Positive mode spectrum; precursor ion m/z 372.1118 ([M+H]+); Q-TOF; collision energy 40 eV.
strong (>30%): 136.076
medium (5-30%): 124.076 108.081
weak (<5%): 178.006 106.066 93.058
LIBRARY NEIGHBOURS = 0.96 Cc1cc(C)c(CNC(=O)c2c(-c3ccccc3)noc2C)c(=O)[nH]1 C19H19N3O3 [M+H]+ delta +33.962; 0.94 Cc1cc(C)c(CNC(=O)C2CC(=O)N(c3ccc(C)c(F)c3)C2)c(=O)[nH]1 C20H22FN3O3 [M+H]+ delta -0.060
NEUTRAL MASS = 371.1037
FORMULA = C19H18ClN3O3
GROUPS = amide; benzene ring; pyridine; aryl chloride
SMILES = Cc1cc(C)c(CNC(=O)c2c(-c3ccccc3Cl)noc2C)c(=O)[nH]1
